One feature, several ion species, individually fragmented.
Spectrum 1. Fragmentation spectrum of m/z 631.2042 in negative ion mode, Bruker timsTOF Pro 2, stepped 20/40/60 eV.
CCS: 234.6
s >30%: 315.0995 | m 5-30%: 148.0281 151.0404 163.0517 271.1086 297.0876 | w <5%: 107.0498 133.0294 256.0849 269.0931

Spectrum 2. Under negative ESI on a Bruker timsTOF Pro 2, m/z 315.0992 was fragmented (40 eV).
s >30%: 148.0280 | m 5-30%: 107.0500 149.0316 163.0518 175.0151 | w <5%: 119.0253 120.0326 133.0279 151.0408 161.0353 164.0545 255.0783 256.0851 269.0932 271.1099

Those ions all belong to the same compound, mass 316.1057 from 631.2042 as [2M-H]-; 316.1065 from 315.0992 as [M-H]-.
{"formula": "C16H16N2O5", "fragments": "from the [2M-H]- precursor, 315.0995 C16H15N2O5-, 271.1086 C15H15N2O3-, 163.0517 C8H7N2O2-, 151.0404 C8H7O3-, 148.0281 C7H4N2O2-", "smiles": "Cn1c(=O)oc2cc(NC(=O)C3CC=CCC3C(=O)O)ccc21"}
